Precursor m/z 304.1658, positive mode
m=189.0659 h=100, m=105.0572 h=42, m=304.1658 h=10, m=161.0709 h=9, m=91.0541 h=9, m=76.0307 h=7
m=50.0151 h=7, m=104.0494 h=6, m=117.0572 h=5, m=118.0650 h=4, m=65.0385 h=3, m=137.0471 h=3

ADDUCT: [M+H]+
NEUTRAL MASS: 303.1583
FORMULA: C16H21N3O3
PRECURSOR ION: C16H22N3O3+
SMILES: CC1CCOCCN1C(=O)c1ccc(N2CCNC2=O)cc1
INSTRUMENT: Orbitrap ID-X, MSn scans merged into one pseudo-MS2
COLLISION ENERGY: merged NCE 15/20/30/40/60
